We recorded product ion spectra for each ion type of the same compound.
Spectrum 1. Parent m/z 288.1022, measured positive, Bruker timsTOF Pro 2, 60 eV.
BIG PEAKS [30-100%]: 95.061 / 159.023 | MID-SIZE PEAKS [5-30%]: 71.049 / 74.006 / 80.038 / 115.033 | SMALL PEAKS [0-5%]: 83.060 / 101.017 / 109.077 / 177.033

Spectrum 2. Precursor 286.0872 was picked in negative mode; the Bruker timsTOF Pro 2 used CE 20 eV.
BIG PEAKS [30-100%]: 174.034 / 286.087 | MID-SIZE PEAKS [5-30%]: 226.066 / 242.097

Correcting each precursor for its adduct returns 287.0949 from 288.1022 as [M+H]+; 287.0945 from 286.0872 as [M-H]-.
{"formula": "C11H17N3O4S", "fragments": "from the [M-H]- precursor, 242.097 C10H16N3O2S-, 226.066 C9H12N3O2S-, 174.034 C5H8N3O2S-", "smiles": "Cc1nc(S(=O)(=O)NC2(CC(=O)O)CCC2)cn1C"}
